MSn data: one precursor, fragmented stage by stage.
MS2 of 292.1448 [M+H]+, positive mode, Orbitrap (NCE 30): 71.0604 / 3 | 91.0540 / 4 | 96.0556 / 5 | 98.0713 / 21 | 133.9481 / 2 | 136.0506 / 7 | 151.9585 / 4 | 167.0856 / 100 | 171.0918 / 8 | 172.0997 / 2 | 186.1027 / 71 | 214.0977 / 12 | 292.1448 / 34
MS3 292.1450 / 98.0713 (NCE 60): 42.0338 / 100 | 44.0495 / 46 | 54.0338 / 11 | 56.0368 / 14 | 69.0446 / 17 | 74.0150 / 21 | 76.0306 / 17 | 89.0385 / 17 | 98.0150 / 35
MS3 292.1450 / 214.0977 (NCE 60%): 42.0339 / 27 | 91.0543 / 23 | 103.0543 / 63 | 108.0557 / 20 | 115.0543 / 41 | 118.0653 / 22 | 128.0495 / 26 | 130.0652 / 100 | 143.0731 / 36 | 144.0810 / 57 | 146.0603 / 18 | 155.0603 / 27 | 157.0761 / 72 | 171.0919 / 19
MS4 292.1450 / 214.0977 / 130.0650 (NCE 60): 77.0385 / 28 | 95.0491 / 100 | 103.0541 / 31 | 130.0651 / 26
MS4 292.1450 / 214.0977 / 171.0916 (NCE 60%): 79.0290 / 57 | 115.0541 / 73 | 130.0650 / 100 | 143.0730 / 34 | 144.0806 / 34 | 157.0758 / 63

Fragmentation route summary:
C18H18N3O+, minus C14H10O gives C4H8N3+
C18H18N3O+, minus C6H6 gives C12H12N3O+, minus CHNO gives C11H11N2+
Top-ranked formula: C18H17N3O. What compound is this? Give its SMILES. Cn1cc(NC(=O)C(c2ccccc2)c2ccccc2)cn1.
